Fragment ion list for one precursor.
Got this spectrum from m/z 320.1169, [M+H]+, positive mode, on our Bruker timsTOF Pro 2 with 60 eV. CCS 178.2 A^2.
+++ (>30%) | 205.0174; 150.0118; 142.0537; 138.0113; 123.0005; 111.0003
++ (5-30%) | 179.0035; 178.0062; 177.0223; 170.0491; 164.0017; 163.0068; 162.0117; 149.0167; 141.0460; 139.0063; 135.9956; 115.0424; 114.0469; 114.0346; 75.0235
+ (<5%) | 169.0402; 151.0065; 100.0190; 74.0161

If [M+H]+ is correct, the neutral compound is 320.1169 - 1.0073 = 319.1096 Da.
Taking C16H18ClN3O2 from the 55 candidates at 10 ppm (+2.7 ppm error, RDBE 9).
Peak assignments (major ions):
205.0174 C10H6ClN2O+, loss of C6H13NO
177.0223 C9H6ClN2+, loss of C7H13NO2
169.0402 C10H5N2O+, loss of C6H14ClNO
162.0117 C9H5ClN+, loss of C7H14N2O2
111.0003 C6H4Cl+, loss of C10H15N3O2
75.0235 C6H3+, loss of C10H16ClN3O2
74.0161 C6H2+, loss of C10H17ClN3O2
Portions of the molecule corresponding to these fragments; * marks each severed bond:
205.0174 *C(=O)c1cnn(-c2cccc(Cl)c2)c1
177.0223 *c1cnn(-c2cccc(Cl)c2)c1
169.0402 *C(=O)c1cnn(-c2cccc(*)c2)c1
111.0003 *c1cccc(Cl)c1
Best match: CC1CCOCCN1C(=O)c1cnn(-c2cccc(Cl)c2)c1 [C16H18ClN3O2]
Stereo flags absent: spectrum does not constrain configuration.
